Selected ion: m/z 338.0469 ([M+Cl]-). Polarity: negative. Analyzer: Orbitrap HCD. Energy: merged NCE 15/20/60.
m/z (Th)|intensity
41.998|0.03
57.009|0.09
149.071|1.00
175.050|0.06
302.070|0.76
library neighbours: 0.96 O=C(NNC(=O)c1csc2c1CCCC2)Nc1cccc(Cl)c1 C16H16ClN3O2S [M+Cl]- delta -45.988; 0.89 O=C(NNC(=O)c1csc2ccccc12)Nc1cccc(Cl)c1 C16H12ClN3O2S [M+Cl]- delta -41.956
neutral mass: 303.0775
candidate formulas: C15H14ClN3O2 (+0.1 ppm), C11H15FN3O4P (-3.0 ppm), C13H18FNO2S2 (+4.0 ppm); 21 CHNOPSFCl formulas within 5 ppm
formula: C15H14ClN3O2
fragments: 302.070 C15H13ClN3O2-; 57.009 CHN2O-; 41.998 CNO-
neutral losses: ClH (hydrogen chloride) to 302.070
smiles: C(=O)(NNC(=O)Nc1ccc(Cl)cc1)c1ccccc1C
